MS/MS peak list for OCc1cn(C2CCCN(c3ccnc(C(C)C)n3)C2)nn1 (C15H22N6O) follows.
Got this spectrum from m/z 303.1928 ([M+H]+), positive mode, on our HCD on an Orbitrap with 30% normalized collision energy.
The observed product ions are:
120.0808	2
150.1026	12	C8H12N3+
151.1104	4	C8H13N3+
163.1104	3	C9H13N3+
164.1184	4	C9H14N3+
176.1184	6	C10H14N3+
177.1262	3
190.1339	2	C11H16N3+
204.1497	100	C12H18N3+
205.1574	13
245.1762	5
275.1870	18
303.1931	8	C15H23N6O+
